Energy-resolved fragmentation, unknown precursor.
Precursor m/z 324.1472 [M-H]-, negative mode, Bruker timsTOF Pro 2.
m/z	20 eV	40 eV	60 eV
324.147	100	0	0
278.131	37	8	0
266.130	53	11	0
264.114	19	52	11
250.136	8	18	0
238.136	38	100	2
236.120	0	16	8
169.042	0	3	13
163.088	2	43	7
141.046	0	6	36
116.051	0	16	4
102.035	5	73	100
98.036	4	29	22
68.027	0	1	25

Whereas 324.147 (C17H18N5O2-) is the most intense fragment under gentle conditions, 102.035 (C7H4N-) prevails under harsh ones.
Question: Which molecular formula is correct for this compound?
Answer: C17H19N5O2
Question: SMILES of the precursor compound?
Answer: N#Cc1cccc(C(=O)NC2CCCCC2n2cc(CO)nn2)c1
Question: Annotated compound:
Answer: 3-cyano-N-[(1S,2R)-2-[4-(hydroxymethyl)-1H-1,2,3-triazol-1-yl]cyclohexyl]benzamide
